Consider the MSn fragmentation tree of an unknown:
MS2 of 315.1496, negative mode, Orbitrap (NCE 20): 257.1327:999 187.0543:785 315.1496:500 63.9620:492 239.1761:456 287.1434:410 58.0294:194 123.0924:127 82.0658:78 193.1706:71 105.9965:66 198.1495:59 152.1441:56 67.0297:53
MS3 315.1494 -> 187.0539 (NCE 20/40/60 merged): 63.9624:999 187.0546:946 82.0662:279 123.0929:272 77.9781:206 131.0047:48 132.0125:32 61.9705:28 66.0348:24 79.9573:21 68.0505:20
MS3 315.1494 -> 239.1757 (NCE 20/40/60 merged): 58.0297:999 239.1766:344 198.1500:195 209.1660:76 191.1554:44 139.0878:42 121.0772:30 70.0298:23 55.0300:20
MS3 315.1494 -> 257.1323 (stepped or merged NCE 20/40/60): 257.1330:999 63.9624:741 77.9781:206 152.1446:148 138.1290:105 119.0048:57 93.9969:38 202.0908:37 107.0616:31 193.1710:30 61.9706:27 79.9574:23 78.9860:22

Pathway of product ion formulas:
C13H23N4O3S- -(CH2N2O)-> C12H21N2O2S-
ADDUCT: [M-H]-
FORMULA: C13H24N4O3S
SMILES: CCC(CC)C1CC(NS(=O)(=O)c2cn(C)nn2)CCO1
